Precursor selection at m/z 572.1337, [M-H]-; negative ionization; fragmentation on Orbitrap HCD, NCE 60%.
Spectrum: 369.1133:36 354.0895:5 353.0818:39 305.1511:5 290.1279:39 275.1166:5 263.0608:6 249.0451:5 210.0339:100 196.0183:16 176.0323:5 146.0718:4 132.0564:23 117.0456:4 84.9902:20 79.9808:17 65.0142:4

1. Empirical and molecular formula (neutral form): C25H22F3N7O4S
2. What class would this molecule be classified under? Organonitrogen compounds / Amines
3. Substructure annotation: aniline nitrogen; sulfonamide; urea; benzene ring; pyrimidine; trifluoromethyl
4. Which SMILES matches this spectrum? CN(c1ccc(NC(=O)Nc2ccc(OC(F)(F)F)cc2)cc1)c1ccnc(Nc2cccc(S(N)(=O)=O)c2)n1
